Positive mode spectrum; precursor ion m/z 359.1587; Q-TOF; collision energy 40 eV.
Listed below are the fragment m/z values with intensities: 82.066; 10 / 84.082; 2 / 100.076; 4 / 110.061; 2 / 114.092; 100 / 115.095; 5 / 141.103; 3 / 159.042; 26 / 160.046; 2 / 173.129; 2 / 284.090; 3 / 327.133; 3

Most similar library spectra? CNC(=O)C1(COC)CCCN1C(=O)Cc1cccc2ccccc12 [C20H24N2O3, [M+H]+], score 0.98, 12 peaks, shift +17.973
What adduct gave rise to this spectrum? [M+H]+
Give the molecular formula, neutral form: C17H21F3N2O3
For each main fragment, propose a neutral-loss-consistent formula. 327.133 C16H18F3N2O2+; 159.042 C8H6F3+; 141.103 C7H13N2O+; 114.092 C6H12NO+; 100.076 C5H10NO+; 82.066 C5H8N+
Q: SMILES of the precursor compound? CNC(=O)C1(COC)CCCN1C(=O)Cc1ccccc1C(F)(F)F
